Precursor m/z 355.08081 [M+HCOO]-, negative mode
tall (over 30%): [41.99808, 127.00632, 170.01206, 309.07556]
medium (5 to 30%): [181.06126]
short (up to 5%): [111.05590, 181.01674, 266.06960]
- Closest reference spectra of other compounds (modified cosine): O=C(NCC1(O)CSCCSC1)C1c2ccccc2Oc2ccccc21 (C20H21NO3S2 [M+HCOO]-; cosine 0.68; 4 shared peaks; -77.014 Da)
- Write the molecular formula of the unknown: C13H15ClN4O3
- Fragment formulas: 309.07556 C13H14ClN4O3-, 170.01206 C6H5ClN3O-, 127.00632 C5H4ClN2-
- Present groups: imide, urea, pyridine, aryl chloride
- What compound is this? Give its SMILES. CC(C)N1C(=O)CC(NC(=O)Nc2cncc(Cl)c2)C1=O
- Which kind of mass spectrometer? Orbitrap ID-X
- Collision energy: merged NCE 15/20/60
